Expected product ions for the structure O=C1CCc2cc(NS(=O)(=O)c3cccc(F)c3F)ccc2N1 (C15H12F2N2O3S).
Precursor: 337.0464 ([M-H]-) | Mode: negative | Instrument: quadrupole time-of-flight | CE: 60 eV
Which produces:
93.0153 32
109.0107 16
113.0219 39
129.0156 18
133.0406 17
133.0533 32
159.0562 21
160.0651 52
161.0719 100
196.0436 16
210.0720 23
211.0686 23
222.0593 23
223.0683 43
225.0468 17
251.0623 60
Ion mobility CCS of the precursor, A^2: 173.2
